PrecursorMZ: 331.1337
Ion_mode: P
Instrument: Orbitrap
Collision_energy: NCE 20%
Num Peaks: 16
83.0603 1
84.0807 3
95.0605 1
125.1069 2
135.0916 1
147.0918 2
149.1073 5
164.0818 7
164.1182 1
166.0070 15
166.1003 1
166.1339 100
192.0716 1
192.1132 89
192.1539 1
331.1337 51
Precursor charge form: [M+H]+. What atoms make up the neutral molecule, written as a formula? C15H18N6OS. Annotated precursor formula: C15H19N6OS+. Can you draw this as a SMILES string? Cc1nsc(NC(=O)N2CCC(c3cnn(C)c3)CC2)c1C#N.
